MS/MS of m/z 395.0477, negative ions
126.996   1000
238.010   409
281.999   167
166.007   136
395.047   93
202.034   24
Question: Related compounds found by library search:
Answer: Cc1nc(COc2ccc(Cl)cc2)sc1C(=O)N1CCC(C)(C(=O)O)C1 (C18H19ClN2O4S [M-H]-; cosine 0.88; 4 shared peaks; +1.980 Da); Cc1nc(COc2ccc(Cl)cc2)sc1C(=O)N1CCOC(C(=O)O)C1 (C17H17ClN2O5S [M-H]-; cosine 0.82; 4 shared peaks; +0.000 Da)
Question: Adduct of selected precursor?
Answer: [M-H]-
Question: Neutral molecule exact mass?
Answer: 396.0547
Question: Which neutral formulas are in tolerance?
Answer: C17H17ClN2O5S (+0.8 ppm), C10H8F4N8O5 (-1.0 ppm), C15H14ClFN6O2S (-5.5 ppm), C20H13FN2O4S (-7.6 ppm), C12H13N8O4PS (+8.0 ppm); 231 CHNOPSFCl formulas within 10 ppm
Question: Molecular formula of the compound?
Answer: C17H17ClN2O5S
Question: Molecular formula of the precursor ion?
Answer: C17H16ClN2O5S-
Question: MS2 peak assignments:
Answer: 238.010 C11H9ClNOS-, 126.996 C6H4ClO-
Question: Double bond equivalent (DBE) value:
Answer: 10
Question: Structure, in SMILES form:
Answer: Cc1nc(COc2ccc(Cl)cc2)sc1C(=O)N1CCOCC1C(=O)O
Question: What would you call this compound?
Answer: 4-{2-[(4-chlorophenoxy)methyl]-4-methyl-1,3-thiazole-5-carbonyl}morpholine-3-carboxylic acid
Question: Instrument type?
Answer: Bruker timsTOF Pro 2
Question: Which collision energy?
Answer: 20/40/60 eV combined
Question: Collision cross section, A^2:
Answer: 187.0
